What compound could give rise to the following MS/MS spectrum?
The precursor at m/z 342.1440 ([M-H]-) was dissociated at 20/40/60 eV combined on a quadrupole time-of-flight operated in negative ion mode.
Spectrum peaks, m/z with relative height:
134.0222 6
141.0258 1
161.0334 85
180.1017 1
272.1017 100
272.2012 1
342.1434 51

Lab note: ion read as [M-H]-, so M = 342.1440 + 1.0073 = 343.1513 Da.
We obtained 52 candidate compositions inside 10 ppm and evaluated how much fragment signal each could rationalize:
C16H20F3N3O2 +1.5 ppm, 99%
C14H17N9O2 +2.2 ppm, 99%
C13H21N5O6 +6.1 ppm, 99%
NOTE: C16H20F3N3O2 and C14H17N9O2 tie on coverage -> reporting C16H20F3N3O2 (+1.5 ppm, RDBE 7)
Fragment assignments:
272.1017 C12H13F3N3O-, loss of C4H6O
161.0334 C6H4F3N2-, loss of C10H15NO2
Fragmentation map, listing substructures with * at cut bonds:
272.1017 *N1CCCCC1C(=O)Nc1cc(C(F)(F)F)ccn1
161.0334 *Nc1cc(C(F)(F)F)ccn1
Solution: 1-butanoyl-N-[4-(trifluoromethyl)pyridin-2-yl]piperidine-2-carboxamide (C16H20F3N3O2), SMILES CCCC(=O)N1CCCCC1C(=O)Nc1cc(C(F)(F)F)ccn1.
